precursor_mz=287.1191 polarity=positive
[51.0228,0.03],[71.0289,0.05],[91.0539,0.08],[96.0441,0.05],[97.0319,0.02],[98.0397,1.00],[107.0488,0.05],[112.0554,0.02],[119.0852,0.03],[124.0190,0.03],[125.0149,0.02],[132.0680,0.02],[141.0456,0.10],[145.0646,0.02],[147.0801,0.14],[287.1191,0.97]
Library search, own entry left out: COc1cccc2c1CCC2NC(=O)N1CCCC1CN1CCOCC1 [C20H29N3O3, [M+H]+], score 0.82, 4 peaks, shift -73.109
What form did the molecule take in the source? [M+H]+
neutral_monoisotopic_mass: 286.1118
Identify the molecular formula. C16H15FN2O2
What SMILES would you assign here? O=C(NC1CCc2ccccc2OC1)c1ccncc1F
Instrument: Orbitrap ID-X
Energy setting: NCE 20/45/60 merged
